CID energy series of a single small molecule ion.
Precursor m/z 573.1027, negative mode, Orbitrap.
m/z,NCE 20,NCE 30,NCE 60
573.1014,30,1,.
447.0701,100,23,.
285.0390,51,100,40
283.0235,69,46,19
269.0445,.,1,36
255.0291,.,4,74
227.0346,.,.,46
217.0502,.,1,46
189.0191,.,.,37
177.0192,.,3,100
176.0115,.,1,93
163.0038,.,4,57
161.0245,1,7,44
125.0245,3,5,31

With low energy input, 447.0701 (C24H15O9-) is the prominent product ion; with high energy input, 177.0192 (C9H5O4-) is.
Q: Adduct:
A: [M-H]-
Q: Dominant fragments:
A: 447.0701 C24H15O9-; 285.0390 C15H9O6-; 283.0235 C15H7O6-; 269.0445 C15H9O5-; 255.0291 C14H7O5-; 227.0346 C13H7O4-; 217.0502 C12H9O4-; 189.0191 C10H5O4-
Q: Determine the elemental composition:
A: C30H22O12
Q: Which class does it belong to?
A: Phenylpropanoids and polyketides > 2-arylbenzofuran flavonoids
Q: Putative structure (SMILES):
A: O=C1Oc2cc(O)c3c(c2C12c1c(O)cc(O)cc1OC2c1ccc(O)c(O)c1)OC(c1ccc(O)c(O)c1)C(O)C3
Q: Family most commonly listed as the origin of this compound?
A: Pinaceae
